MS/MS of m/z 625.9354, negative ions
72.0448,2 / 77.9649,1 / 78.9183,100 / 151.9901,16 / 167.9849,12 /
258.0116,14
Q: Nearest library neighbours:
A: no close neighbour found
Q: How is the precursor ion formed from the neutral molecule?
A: [M-H]-
Q: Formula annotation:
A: C24H17BrCl2FN3O5S
Q: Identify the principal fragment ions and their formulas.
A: 78.9183 Br-
Q: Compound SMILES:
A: CCC(=O)NS(=O)(=O)c1ccc(NC(=O)Cc2ccc(Br)c(Oc3cc(Cl)cc(C#N)c3)c2F)c(Cl)c1
Q: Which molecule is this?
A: Elsulfavirine
Q: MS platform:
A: Orbitrap ID-X
Q: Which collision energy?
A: 60% (normalized)
